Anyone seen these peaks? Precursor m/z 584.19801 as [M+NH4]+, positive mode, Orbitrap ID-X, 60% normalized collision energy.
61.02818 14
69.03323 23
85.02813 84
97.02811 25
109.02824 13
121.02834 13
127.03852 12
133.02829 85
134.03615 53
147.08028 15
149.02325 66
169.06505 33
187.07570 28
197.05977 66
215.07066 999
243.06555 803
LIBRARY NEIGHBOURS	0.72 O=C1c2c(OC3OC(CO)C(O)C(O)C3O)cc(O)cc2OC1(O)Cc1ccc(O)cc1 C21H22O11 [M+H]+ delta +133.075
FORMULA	C26H30O14
FRAGMENTS	243.06555 C14H11O4+, 215.07066 C13H11O3+, 149.02325 C8H5O3+, 133.02829 C8H5O2+, 85.02813 C4H5O2+
CLASS	Phenylpropanoids and polyketides > 2-arylbenzofuran flavonoids
NP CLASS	Shikimates and Phenylpropanoids; Isoflavonoids
SMILES	OCC1OC(Oc2cc(O)cc(-c3cc4ccc(OC5OC(CO)C(O)C(O)C5O)cc4o3)c2)C(O)C(O)C1O
NAME	Mulberroside F
REPORTED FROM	Morus alba
